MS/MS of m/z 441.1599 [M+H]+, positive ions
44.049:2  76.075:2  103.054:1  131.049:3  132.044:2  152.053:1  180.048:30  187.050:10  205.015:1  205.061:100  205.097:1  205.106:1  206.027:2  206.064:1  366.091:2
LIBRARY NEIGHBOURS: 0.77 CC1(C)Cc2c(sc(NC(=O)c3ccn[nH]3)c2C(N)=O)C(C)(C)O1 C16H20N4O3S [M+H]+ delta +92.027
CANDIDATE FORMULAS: C15H30ClN6O3PS (0.0 ppm), C19H25FN4O5S (-0.8 ppm), C24H25ClF4O (-0.9 ppm), C22H24N4O4S (+1.8 ppm); 122 CHNOPSFCl formulas within 5 ppm
FORMULA: C22H24N4O4S
FRAGMENTS: 187.050 C10H7N2O2+, 180.048 C9H10NOS+
GROUPS: amide; phenol; methoxy; benzene ring; thiophene; pyrazole
SMILES: COCCNC(=O)c1c(NC(=O)c2cc(-c3ccccc3O)n[nH]2)sc2c1CCCC2
INSTRUMENT: Orbitrap ID-X
COLLISION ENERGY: NCE 60%
